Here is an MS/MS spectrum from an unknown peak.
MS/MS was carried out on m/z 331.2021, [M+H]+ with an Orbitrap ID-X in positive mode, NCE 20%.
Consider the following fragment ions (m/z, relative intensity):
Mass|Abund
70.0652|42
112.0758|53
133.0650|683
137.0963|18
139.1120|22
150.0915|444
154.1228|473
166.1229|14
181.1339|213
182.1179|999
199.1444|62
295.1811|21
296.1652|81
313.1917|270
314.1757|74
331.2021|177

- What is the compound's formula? C19H26N2O3
- Resolved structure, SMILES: CC1(C)C2OCCCC2C1(N)C(=O)NC1c2ccccc2CC1O
